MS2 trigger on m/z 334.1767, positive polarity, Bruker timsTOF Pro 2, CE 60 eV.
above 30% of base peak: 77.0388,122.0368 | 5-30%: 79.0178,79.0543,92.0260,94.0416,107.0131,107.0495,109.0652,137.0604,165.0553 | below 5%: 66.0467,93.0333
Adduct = [M+H]+
Neutral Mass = 333.1689
Precursor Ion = C17H24N3O4+
Fragments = 165.0553 C9H9O3+; 137.0604 C8H9O2+; 107.0495 C7H7O+; 79.0178 C5H3O+; 77.0388 C6H5+
Diagnostic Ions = 77.0388 = phenyl
Formula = C17H23N3O4
Rdbe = 8
Groups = amide, methoxy, urea, benzene ring, piperidine
Smiles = c1(C(=O)N2CCCC(N3CCNC3=O)C2)cc(OC)cc(OC)c1
Name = 1-[1-(3,5-dimethoxybenzoyl)piperidin-3-yl]imidazolidin-2-one
